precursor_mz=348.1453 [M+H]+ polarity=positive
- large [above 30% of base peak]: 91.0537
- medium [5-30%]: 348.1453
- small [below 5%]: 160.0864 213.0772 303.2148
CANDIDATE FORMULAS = C19H17N5O2 (-0.6 ppm), C19H25NOS2 (+0.8 ppm), C11H27ClN3O5P (+1.0 ppm), C16H21ClF3N3 (+1.2 ppm), C18H21NO6 (+3.3 ppm); 32 CHNOPSFCl formulas within 5 ppm
FORMULA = C19H17N5O2
FRAGMENTS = 91.0537 C7H7+
SMILES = Cc1cccc2c1ncn1c(=O)n(CC(=O)NCc3ccccc3)nc21
INSTRUMENT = Orbitrap ID-X
COLLISION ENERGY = 20% (normalized)
